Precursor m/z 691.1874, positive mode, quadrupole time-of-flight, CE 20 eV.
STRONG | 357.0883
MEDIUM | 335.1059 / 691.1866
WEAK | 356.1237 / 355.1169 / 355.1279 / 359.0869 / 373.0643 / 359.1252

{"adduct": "[2M+Na]+", "formula": "C16H18N2O4S"}
